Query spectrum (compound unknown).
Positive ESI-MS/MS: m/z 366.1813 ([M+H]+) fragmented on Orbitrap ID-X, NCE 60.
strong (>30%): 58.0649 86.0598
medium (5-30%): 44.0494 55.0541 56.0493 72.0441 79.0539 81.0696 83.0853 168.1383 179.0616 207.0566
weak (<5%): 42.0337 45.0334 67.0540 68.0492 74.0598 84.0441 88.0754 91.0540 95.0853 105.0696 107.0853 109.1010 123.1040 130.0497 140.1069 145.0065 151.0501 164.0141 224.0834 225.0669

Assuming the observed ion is [M+H]+, M is 366.1813 - 1.0073 = 365.1740 Da.
Formula: C18H24FN3O4, -2.9 ppm, RDBE 8 (one of 29 candidates at 5 ppm).
Fragment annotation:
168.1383 C10H18NO+, loss of C8H7FN2O3
86.0598 C4H8NO+, loss of C14H17FN2O3
72.0441 C3H6NO+, loss of C15H19FN2O3
58.0649 C3H8N+, loss of C15H17FN2O4
55.0541 C4H7+, loss of C14H18FN3O4
Fragment-to-structure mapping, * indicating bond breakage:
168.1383 *C1CCCCC1C1COCCN1*
86.0598 *C1COCCN1*
55.0541 *CCCC*
Hence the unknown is NC(=O)c1cc(NC(=O)N2CCOCC2C2CCCCC2O)ccc1F, corresponding to C18H24FN3O4.
